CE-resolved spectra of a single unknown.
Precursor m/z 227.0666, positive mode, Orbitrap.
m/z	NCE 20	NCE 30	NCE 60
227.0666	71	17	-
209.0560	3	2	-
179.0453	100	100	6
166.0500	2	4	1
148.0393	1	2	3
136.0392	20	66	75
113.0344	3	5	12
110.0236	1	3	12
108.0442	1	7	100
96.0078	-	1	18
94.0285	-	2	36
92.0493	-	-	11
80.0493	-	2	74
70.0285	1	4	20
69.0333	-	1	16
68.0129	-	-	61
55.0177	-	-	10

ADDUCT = [M+H]+
FRAGMENTS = 179.0453 C8H7N2O3+; 136.0392 C7H6NO2+; 113.0344 C4H5N2O2+; 96.0078 C4H2NO2+; 69.0333 C4H5O+
FORMULA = C9H10N2O5
SMILES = O=c1ccn2c(n1)OC1C(O)C(CO)OC12
NAME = (6S)-5-hydroxy-4-(hydroxymethyl)-3,7-dioxa-1,9-diazatricyclo(6.4.0.02,6)dodeca-8,11-dien-10-one
